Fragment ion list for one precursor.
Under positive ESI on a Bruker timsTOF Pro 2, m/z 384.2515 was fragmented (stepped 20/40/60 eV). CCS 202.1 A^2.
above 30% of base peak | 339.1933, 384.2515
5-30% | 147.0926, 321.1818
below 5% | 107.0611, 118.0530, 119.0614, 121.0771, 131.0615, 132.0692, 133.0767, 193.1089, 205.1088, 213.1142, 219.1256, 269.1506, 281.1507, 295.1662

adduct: [M+H]+
neutral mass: 383.2434
precursor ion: C20H30N7O+
fragments: 339.1933 C18H23N6O+; 321.1818 C18H21N6+; 281.1507 C15H17N6+; 147.0926 C9H11N2+; 132.0692 C8H8N2+; 119.0614 C7H7N2+
neutral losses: C2H7N (dimethylamine or ethylamine) to 339.1933
formula: C20H29N7O
rdbe: 10
groups: alcohol; tertiary amine; aniline nitrogen; piperidine; pyrrolidine; pyrimidine
smiles: CN(C)CC1CC(O)CN1c1cc(N2CCC(c3ncccn3)CC2)ncn1
